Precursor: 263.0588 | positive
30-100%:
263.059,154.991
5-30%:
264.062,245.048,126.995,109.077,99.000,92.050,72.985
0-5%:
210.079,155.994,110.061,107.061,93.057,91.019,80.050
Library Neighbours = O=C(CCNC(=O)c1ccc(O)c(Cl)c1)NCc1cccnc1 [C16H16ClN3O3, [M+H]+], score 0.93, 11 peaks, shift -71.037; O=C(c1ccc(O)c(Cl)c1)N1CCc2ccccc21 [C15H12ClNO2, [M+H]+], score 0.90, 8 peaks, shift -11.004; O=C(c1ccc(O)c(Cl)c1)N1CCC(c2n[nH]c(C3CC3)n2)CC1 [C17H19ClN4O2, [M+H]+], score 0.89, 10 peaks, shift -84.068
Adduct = [M+H]+
Formula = C13H11ClN2O2
Fragments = 245.048 C13H10ClN2O+, 154.991 C7H4ClO2+, 126.995 C6H4ClO+, 109.077 C6H9N2+, 107.061 C6H7N2+, 99.000 C5H4Cl+, 92.050 C6H6N+, 80.050 C5H6N+
Neutral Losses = H2O (water) to 245.048
Groups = amide; phenol; benzene ring; pyridine; aryl chloride
Smiles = O=C(NCc1cccnc1)c1ccc(O)c(Cl)c1
Instrument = Bruker timsTOF Pro 2
Collision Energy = stepped 20/40/60 eV
Ccs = 165.8
